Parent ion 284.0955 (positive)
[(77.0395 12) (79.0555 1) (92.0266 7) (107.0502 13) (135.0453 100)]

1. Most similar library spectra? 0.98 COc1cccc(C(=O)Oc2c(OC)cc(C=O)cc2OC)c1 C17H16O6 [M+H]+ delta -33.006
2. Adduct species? [M+H]+
3. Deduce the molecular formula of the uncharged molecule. C13H17NO4S
4. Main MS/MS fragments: 135.0453 C8H7O2+, 107.0502 C7H7O+, 92.0266 C6H4O+, 77.0395 C6H5+
5. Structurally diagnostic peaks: 135.0453 = methylenedioxybenzyl or methoxybenzoyl; 77.0395 = phenyl
6. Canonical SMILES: COc1ccc(C(=O)NC(CCSC)C(=O)O)cc1
7. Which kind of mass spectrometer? Bruker timsTOF Pro 2
8. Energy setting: 40 eV
9. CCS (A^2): 163.0
